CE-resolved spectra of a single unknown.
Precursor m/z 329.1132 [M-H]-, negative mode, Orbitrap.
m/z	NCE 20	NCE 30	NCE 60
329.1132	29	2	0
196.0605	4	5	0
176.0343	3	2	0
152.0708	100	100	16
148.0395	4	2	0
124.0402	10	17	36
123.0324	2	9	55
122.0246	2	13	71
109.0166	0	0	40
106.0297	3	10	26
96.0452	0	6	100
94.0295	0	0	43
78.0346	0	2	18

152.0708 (C8H10NO2-) is most intense at low collision energy but is overtaken by 96.0452 (C5H6NO-) at high collision energy.
Molecular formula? C17H18N2O5. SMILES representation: CCOc1cn(C)c(C(=O)NCc2ccc3c(c2)OCO3)cc1=O.
